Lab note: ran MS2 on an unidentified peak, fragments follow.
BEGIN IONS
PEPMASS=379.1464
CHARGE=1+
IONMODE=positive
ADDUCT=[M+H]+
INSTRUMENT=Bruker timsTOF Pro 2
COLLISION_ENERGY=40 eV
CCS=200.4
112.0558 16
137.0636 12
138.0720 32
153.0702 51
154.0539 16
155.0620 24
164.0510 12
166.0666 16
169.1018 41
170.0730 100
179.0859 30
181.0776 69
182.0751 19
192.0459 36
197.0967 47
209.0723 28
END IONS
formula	C22H19FN2O3
smiles	CC(Oc1ccc(-c2ccccc2)cc1)C(=O)Nc1ccc(F)c(C(N)=O)c1
